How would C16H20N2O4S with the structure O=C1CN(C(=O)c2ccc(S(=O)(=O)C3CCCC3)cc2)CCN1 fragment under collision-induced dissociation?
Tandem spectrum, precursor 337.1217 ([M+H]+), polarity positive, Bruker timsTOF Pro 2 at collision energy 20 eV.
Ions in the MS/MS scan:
(251.0487,100)  (337.1218,46)
(280.1004,38)  (309.1263,21)
(237.0583,18)  (253.0458,5)
(212.0407,3)  (209.0159,3)
